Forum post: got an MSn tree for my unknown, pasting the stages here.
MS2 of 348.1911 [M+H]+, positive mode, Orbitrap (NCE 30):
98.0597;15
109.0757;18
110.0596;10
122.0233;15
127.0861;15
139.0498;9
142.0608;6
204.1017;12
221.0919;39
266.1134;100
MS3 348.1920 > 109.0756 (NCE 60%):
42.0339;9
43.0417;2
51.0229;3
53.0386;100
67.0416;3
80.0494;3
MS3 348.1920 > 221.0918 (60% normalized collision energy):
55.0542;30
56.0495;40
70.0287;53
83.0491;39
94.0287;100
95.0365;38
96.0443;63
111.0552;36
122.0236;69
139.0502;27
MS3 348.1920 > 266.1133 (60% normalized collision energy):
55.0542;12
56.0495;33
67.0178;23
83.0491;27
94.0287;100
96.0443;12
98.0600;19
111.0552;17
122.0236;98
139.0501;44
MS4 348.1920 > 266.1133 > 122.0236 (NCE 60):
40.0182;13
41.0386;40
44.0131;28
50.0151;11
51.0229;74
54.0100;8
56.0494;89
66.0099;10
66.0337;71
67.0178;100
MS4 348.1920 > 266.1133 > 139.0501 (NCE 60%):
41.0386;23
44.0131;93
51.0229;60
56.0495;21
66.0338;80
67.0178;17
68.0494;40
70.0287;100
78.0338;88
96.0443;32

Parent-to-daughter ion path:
C18H26N3O4+ -(C12H17NO4)-> C6H9N2+
C18H26N3O4+ -(C7H13NO)-> C11H13N2O3+
C18H26N3O4+ -(C6H10)-> C12H16N3O4+ -(C6H12N2O2)-> C6H4NO2+
C18H26N3O4+ -(C6H10)-> C12H16N3O4+ -(C6H9NO2)-> C6H7N2O2+
Question: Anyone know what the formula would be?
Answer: C18H25N3O4
Question: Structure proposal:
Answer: NC(=O)C1(O)CCN(C(=O)c2ccnc(OC3CCCCC3)c2)CC1
